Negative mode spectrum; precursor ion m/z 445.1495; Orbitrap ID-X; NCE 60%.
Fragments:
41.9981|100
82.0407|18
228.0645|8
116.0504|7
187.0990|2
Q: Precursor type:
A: [M+HCOO]-
Q: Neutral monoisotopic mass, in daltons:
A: 400.1511
Q: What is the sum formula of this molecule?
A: C21H19F3N4O
Q: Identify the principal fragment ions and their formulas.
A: 228.0645 C11H9F3NO-, 116.0504 C8H6N-, 82.0407 C3H4N3-, 41.9981 CNO-
Q: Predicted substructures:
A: amide; benzene ring; trifluoromethyl
Q: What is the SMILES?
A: Cc1nc(C(NC(=O)C2CC2c2ccc(C(F)(F)F)cc2)c2ccccc2)n[nH]1
